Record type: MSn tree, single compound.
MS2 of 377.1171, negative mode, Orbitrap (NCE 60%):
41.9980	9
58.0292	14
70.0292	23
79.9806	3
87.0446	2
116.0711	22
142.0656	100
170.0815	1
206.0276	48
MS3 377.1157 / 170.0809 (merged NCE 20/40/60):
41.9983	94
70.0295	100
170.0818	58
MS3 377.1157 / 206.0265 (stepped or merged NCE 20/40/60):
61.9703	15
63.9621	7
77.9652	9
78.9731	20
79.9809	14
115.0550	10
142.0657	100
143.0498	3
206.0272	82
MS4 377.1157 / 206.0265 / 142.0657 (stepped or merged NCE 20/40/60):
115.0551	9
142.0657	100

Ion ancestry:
C18H21N2O5S-, minus C8H13NO3 gives C10H8NO2S-
{"adduct": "[M-H]-", "formula": "C18H22N2O5S", "smiles": "CC(C)(CNC(=O)CCNS(=O)(=O)c1ccc2ccccc2c1)C(=O)O"}
